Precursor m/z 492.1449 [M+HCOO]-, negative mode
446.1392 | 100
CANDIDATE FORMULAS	C21H25N3O6S (+0.6 ppm), C16H26ClF4N5OS (-3.5 ppm), C19H22FN7O3S (-4.9 ppm); 109 CHNOPSFCl formulas within 5 ppm
FORMULA	C21H25N3O6S
FRAGMENTS	446.1392 C21H24N3O6S-
RDBE	11
SMILES	CCC1Oc2ccc(S(=O)(=O)N3CCC(C(=O)NCc4ccco4)CC3)cc2NC1=O
NAME	1-[(2-ETHYL-3-OXO-3,4-DIHYDRO-2H-1,4-BENZOXAZIN-6-YL)SULFONYL]-N-[(FURAN-2-YL)METHYL]PIPERIDINE-4-CARBOXAMIDE
INSTRUMENT	Orbitrap ID-X
COLLISION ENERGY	20% (normalized)
